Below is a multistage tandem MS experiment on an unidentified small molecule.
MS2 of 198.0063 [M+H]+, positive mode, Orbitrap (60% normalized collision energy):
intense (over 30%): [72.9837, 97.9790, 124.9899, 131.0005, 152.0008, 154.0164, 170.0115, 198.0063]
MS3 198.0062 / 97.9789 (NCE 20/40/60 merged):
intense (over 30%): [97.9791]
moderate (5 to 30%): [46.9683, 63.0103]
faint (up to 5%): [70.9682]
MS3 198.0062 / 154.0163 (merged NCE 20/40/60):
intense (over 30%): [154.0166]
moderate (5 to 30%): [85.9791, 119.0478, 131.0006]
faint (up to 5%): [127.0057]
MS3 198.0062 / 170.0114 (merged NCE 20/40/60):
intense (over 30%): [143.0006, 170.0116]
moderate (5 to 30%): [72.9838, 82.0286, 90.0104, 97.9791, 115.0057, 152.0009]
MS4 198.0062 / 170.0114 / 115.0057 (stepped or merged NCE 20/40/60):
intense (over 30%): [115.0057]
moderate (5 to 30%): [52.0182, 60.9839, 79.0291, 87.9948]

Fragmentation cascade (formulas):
C7H5ClN3O2+, minus CO2 gives C6H5ClN3+
C7H5ClN3O2+, minus CO gives C6H5ClN3O+, minus C2HNO gives C4H4ClN2+
Question: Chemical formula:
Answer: C7H4ClN3O2
Question: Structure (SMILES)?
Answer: OC(=O)c1cn2cc(Cl)cnc2n1
Question: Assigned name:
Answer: 6-Chloroimidazo[1,2-a]pyrimidine-2-carboxylic acid
